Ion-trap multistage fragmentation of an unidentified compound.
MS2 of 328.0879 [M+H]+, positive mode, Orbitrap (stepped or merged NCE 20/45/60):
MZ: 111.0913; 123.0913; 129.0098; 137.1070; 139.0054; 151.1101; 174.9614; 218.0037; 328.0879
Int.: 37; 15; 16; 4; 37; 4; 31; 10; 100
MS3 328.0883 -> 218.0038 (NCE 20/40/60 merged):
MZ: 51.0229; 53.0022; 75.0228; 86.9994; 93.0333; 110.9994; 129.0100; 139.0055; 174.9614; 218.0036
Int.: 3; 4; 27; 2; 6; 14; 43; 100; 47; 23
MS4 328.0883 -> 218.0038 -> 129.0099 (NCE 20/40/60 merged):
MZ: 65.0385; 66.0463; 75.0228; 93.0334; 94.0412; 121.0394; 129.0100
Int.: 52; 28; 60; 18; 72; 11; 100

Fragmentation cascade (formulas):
C14H19ClN3O2S+ -(C6H10N2)-> C8H9ClNO2S+
Suggest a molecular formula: C14H18ClN3O2S. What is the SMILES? Cc1nn(CCNS(=O)(=O)c2ccc(Cl)cc2)c(C)c1C.
